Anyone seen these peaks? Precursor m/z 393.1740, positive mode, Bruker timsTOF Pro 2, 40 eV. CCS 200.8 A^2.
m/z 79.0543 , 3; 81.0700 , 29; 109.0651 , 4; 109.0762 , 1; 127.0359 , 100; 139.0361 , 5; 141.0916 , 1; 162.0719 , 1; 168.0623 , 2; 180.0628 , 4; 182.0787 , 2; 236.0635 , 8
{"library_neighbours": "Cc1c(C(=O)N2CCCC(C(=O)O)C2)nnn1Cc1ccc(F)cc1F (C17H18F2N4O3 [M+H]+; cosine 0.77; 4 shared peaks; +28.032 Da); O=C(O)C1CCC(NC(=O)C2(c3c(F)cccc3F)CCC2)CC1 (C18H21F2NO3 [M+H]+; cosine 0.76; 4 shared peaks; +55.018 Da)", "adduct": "[M+H]+", "candidate_formulas": "C19H22F2N4O3 (+1.9 ppm), C18H26F2O7 (+5.3 ppm), C15H18F2N10O (+8.7 ppm), C25H28S2 (+8.9 ppm); 115 CHNOPSFCl formulas within 10 ppm", "formula": "C19H22F2N4O3", "fragments": "236.0635 C11H8F2N3O+, 127.0359 C7H5F2+, 81.0700 C6H9+", "smiles": "COC(=O)C1CCC(NC(=O)c2nnn(Cc3ccc(F)cc3F)c2C)CC1"}
